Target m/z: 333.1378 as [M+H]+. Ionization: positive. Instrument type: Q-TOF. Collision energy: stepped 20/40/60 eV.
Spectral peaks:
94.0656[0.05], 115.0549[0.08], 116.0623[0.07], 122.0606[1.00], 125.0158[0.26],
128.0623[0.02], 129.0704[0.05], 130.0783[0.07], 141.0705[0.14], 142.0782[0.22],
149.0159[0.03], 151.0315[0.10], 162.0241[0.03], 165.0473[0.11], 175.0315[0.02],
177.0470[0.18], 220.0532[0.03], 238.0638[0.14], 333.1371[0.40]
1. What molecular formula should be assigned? C18H21ClN2O2
2. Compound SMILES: Cc1ccc(C(=O)N2CC(CO)C(c3ccc(Cl)cc3)C2)n1C
